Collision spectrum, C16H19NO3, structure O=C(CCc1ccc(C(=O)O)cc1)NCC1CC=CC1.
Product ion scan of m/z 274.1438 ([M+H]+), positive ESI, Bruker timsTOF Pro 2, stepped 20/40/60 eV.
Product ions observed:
strong (>30%): 77.039 79.055 81.070 98.097 105.070 131.049 149.060 274.144
medium (5-30%): 103.054 107.049 135.044 176.071 177.056 206.081 256.134
weak (<5%): 66.047 91.055 159.045 194.083
CCS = 168.4
